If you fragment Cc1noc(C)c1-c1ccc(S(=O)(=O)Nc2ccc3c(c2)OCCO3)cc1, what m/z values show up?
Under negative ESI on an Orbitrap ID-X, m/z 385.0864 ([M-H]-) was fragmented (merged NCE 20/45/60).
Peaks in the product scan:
(385.0864,100) (C19H17N2O5S-),
(357.0546,30) (C17H13N2O5S-),
(172.0764,16) (C11H10NO-),
(316.0280,15),
(171.0685,14),
(195.0118,11),
(329.0598,9) (C16H13N2O4S-),
(236.0382,9) (C11H10NO3S-)
